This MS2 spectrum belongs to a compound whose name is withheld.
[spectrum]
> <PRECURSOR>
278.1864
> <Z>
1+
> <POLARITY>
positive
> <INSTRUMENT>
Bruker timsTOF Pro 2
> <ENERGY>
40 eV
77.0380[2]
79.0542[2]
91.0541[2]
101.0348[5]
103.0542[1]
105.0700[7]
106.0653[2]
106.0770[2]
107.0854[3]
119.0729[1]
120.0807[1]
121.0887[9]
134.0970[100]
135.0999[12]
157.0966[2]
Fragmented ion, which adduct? [M+H]+. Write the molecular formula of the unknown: C15H23N3O2. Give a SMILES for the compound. Cc1ccc(NCC(=O)NC(=O)NCC(C)C)c(C)c1.
